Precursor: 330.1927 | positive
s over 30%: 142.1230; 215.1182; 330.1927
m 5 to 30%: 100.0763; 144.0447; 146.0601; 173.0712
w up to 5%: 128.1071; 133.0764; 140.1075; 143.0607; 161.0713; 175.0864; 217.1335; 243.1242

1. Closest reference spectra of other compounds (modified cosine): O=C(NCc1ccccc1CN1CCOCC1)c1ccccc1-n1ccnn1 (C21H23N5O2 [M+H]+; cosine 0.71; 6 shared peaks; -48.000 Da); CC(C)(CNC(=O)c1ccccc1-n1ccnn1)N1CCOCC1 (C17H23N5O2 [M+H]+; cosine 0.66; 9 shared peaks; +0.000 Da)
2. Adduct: [M+H]+
3. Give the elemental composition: C17H23N5O2
4. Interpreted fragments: 215.1182 C13H15N2O+, 142.1230 C8H16NO+, 100.0763 C5H10NO+
5. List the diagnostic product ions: 100.0763 = methylene-morpholinium
6. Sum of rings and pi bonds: 9
7. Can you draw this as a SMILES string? n1nccn1-c1ccccc1C(=O)NCC(C)CN1CCOCC1
8. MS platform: Bruker timsTOF Pro 2
9. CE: 20 eV
10. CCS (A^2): 172.0
